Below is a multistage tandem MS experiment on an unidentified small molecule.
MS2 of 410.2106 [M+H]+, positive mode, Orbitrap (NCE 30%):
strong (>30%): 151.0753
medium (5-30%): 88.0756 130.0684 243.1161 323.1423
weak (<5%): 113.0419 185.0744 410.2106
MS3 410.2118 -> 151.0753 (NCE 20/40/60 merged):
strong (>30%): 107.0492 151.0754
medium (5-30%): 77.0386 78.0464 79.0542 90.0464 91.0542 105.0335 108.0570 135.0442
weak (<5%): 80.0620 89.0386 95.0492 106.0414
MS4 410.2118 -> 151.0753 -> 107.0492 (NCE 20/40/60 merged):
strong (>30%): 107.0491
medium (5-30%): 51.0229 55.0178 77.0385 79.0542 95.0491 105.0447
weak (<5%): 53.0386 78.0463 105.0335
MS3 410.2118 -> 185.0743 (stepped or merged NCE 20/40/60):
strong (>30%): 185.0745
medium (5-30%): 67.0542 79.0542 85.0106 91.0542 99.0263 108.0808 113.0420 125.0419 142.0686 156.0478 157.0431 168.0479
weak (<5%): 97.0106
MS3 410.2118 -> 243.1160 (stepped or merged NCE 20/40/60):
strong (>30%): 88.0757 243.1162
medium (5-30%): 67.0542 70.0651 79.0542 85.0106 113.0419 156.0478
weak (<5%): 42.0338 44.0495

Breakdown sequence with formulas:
C20H32N3O4S+ -(C11H21N3O2S)-> C9H11O2+ -(C2H4O)-> C7H7O+
C20H32N3O4S+ -(C12H19NO3)-> C8H13N2OS+
C20H32N3O4S+ -(C9H13NO2)-> C11H19N2O2S+
Molecular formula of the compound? C20H31N3O4S
Which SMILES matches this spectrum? COc1ccc(CNC(=O)NCC2(N3CCOCC3)CCSCC2)cc1OC
